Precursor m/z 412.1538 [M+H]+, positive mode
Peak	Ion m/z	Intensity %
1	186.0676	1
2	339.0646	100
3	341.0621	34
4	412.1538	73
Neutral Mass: 411.1462
Formula: C21H22ClN5O2
Smiles: CCN(CC)C(=O)c1ccc(NC(=O)c2cncc(-c3cnn(C)c3)c2)cc1Cl
Name: N-[3-chloro-4-(diethylcarbamoyl)phenyl]-5-(1-methyl-1H-pyrazol-4-yl)pyridine-3-carboxamide
Instrument: Bruker timsTOF Pro 2
Collision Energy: 20 eV
Ccs: 198.3
